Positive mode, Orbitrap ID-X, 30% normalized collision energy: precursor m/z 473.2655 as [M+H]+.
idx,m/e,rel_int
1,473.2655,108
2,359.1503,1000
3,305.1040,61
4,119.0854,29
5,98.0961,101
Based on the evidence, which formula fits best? C27H32N6O2. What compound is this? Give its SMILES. COc1cc(C(=O)N2CC(N)CCC2C)cc2nc(-c3cc4cccnc4n3CC3CC3)n(C)c12.
